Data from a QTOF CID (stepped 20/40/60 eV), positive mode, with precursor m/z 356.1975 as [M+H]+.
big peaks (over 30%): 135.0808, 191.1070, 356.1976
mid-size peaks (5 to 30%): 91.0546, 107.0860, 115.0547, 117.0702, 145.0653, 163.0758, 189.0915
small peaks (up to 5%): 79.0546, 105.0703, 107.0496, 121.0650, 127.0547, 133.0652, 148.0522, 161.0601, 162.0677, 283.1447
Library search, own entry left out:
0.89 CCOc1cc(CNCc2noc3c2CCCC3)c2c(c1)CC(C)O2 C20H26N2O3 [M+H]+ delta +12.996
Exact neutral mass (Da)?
355.1896
Composition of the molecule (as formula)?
C20H25N3O3
Which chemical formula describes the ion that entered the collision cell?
C20H26N3O3+
Compound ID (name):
4-{[(5-ethoxy-2-methyl-2,3-dihydro-1-benzofuran-7-yl)methyl]amino}-N,N-dimethylpyridine-2-carboxamide
Output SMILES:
CCOc1cc(CNc2ccnc(C(=O)N(C)C)c2)c2c(c1)CC(C)O2
